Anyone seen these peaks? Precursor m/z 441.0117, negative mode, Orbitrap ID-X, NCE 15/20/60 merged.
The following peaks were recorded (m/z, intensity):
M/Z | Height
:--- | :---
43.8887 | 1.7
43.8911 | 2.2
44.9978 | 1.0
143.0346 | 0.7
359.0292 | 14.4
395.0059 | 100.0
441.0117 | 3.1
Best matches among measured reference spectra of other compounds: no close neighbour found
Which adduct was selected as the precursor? [M+HCOO]-
What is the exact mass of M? 396.0146
Q: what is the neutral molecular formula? C12H19Cl3O8
Looking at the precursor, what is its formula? C13H20Cl3O10-
Compound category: Organic oxygen compounds > Organooxygen compounds > Carbohydrates and carbohydrate conjugates
Identify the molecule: Trichlorogalactosucrose
Identify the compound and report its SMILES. OCC1OC(OC2(CCl)OC(CCl)C(O)C2O)C(O)C(O)C1Cl
